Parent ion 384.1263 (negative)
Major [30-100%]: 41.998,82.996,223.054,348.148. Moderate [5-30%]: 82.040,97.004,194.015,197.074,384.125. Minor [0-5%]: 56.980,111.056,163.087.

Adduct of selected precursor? [M+Cl]-
What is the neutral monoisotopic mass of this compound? 349.1572
Candidate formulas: C13H27ClF3N3S (+0.8 ppm), C16H23N5O2S (-1.0 ppm), C14H17F2N9 (-1.7 ppm), C13H21F2N5O4 (+2.1 ppm), C11H23F4N5OS (+2.7 ppm); 25 CHNOPSFCl formulas within 5 ppm
Neutral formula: C16H23N5O2S
Major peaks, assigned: 348.148 C16H22N5O2S-, 82.996 C4H3S-, 82.040 C3H4N3-, 41.998 CNO-
Structure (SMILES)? CCCn1nccc1NC(=O)NC(CC)C(=O)NCc1cccs1
Which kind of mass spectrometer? Orbitrap ID-X, MSn scans merged into one pseudo-MS2
Collision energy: merged NCE 15/20/40/60
